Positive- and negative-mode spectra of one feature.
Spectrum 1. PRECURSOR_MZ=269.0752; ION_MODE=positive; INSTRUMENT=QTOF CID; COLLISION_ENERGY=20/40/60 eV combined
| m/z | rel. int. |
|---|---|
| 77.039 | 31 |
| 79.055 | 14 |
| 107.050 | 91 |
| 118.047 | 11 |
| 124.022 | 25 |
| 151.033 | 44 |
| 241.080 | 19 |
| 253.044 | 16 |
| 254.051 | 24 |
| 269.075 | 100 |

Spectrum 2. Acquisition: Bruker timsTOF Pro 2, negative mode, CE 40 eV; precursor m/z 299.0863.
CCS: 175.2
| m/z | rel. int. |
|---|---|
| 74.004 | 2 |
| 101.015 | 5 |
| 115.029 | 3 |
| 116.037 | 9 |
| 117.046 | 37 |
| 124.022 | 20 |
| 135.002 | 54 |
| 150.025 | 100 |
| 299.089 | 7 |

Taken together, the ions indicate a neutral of 300.0941 from 269.0752 as [M+H-CH3OH]+; 300.0936 from 299.0863 as [M-H]-.
formula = C16H16N2O2S
fragments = from the [M+H-CH3OH]+ precursor, 254.051 C14H10N2OS+; 151.033 C7H7N2S+; 124.022 C6H6NS+; 107.050 C7H7O+; 77.039 C6H5+
smiles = c1(NC(=O)C(OC)c2ccccc2)sc(CC)cc1C#N
name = N-(3-cyano-5-ethylthiophen-2-yl)-2-methoxy-2-phenylacetamide
